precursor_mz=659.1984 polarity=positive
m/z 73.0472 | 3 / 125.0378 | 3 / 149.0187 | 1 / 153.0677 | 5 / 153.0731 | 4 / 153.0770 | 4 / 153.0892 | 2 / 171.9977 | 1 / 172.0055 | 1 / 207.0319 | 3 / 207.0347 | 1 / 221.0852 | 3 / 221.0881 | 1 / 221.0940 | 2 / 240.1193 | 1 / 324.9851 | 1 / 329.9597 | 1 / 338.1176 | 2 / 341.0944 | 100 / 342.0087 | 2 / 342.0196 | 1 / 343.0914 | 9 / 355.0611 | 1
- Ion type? [2M+Na]+
- Monoisotopic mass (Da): 318.1050
- Give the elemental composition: C13H19FN2O4S
- Precursor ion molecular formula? C26H38F2N4NaO8S2+
- Rings/DBs: 5
- Functional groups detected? sulfone, urea, benzene ring, aryl fluoride
- Top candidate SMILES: CCOc1ccc(CNC(=O)NCCS(C)(=O)=O)cc1F
- Instrument: Bruker timsTOF Pro 2
- Energy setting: 60 eV
- CCS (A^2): 237.4
